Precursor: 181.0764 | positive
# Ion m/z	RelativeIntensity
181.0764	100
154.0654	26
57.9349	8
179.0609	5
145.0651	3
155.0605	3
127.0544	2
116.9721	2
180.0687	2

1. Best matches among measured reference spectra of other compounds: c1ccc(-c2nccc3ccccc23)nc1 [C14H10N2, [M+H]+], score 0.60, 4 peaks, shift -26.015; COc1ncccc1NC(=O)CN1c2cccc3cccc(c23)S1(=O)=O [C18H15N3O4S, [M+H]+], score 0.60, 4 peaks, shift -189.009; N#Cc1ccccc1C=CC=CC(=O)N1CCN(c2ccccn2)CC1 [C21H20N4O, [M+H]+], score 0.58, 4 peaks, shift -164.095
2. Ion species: [M+H]+
3. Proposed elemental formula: C12H8N2
4. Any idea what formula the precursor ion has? C12H9N2+
5. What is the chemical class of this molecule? Organoheterocyclic compounds > Phenanthrolines
6. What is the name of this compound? 1,10-phenanthroline
7. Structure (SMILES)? c12ncccc1ccc1cccnc12
8. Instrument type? Orbitrap ID-X
9. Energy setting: NCE 60%
